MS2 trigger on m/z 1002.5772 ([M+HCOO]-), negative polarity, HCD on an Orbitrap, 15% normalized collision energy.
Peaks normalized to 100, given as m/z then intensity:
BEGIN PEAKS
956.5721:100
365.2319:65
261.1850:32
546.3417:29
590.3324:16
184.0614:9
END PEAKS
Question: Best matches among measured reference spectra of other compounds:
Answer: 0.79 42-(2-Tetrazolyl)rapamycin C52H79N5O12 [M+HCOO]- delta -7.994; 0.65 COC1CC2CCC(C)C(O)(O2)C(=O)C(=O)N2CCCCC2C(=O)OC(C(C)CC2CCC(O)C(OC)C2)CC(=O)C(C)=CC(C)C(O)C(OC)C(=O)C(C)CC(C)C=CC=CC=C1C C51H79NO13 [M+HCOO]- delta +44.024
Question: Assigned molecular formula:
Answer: C53H83NO14
Question: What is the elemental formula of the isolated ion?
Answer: C54H84NO16-
Question: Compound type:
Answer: Phenylpropanoids and polyketides > Macrolide lactams
Question: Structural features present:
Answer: lactone; lactam; ketone; alcohol; methoxy; piperidine
Question: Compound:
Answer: 001, RAD
Question: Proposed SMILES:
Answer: COC1CC2CCC(C)C(O)(O2)C(=O)C(=O)N2CCCCC2C(=O)OC(C(C)CC2CCC(OCCO)C(OC)C2)CC(=O)C(C)C=C(C)C(O)C(OC)C(=O)C(C)CC(C)C=CC=CC=C1C
